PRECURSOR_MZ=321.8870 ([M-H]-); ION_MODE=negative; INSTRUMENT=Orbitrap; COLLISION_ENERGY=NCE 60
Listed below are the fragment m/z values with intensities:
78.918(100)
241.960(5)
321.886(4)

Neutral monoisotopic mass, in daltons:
322.8945
Top-ranked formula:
C12H7Br2N
Classification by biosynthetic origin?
Alkaloids / Tryptophan alkaloids
Anyone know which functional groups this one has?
benzene ring, indole, aryl bromide
Which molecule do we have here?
2,7-dibromo-9H-carbazole
Structure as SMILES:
Brc1ccc2c(c1)[nH]c1cc(Br)ccc12
Known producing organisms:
Kyrtuthrix maculans
